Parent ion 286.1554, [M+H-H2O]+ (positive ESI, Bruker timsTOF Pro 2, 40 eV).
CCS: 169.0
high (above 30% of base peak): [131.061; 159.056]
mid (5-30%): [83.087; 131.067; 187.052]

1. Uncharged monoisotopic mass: 303.1583
2. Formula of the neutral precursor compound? C16H21N3O3
3. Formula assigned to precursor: C16H20N3O2+
4. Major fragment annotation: 187.052 C10H7N2O2+; 159.056 C9H7N2O+; 131.061 C8H7N2+
5. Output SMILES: CC(C)(O)C(C)(C)NC(=O)Cn1c(=O)cnc2ccccc21
